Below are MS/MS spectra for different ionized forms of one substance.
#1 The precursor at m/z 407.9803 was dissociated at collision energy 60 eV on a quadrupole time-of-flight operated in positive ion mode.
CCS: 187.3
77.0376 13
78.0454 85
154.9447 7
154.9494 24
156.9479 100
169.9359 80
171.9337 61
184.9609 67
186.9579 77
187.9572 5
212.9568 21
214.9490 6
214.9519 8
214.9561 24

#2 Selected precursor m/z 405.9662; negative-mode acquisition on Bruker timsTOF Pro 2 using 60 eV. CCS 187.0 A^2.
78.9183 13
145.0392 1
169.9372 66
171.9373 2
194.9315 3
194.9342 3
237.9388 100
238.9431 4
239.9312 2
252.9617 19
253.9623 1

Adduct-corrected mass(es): 406.9730 from 407.9803 as [M+H]+; 406.9735 from 405.9662 as [M-H]-.
What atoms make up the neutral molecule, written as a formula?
C16H11BrFN3O2S
Top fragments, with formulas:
from the [M+H]+ precursor, 154.9494 C6H4Br+; 77.0376 C6H5+
Proposed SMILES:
COc1cc(Br)cc(C(=O)Nc2nc(-c3ccc(F)cc3)ns2)c1
